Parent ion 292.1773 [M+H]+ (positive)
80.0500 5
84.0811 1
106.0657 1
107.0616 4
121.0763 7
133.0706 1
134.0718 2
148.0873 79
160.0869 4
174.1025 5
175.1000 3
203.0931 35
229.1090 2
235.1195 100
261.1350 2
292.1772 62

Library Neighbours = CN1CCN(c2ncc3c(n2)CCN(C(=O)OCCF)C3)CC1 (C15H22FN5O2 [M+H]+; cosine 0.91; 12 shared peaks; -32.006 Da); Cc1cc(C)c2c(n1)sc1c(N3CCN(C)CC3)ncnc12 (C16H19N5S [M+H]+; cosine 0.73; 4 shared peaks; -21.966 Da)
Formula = C14H21N5O2
Precursor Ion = C14H22N5O2+
Rdbe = 7
Name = methyl 2-(4-methylpiperazin-1-yl)-5H,6H,7H,8H-pyrido[4,3-d]pyrimidine-6-carboxylate
Smiles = COC(=O)N1CCc2nc(N3CCN(C)CC3)ncc2C1
Instrument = Bruker timsTOF Pro 2
Collision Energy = stepped 20/40/60 eV
Ccs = 177.8
